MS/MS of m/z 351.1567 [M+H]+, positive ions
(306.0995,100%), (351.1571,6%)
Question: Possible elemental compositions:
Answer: C18H18N6O2 (+0.9 ppm), C17H23ClN4O2 (-4.4 ppm), C12H23ClN6O4 (+7.1 ppm), C9H25F2N6O2PS (+8.2 ppm), C18H23FN2O2S (+8.6 ppm); 71 CHNOPSFCl formulas within 10 ppm
Question: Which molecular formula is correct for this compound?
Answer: C18H18N6O2
Question: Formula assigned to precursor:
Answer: C18H19N6O2+
Question: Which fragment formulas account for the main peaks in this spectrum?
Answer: 306.0995 C16H12N5O2+
Question: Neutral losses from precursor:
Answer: C2H7N (dimethylamine or ethylamine) to 306.0995
Question: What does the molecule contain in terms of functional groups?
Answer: amide, benzene ring, pyridine
Question: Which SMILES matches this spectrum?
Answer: CCNC(=O)c1ccc(C)c(NC(=O)c2ccc(-n3cncn3)nc2)c1
Question: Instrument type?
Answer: Bruker timsTOF Pro 2
Question: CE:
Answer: 20 eV
Question: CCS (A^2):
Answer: 193.2
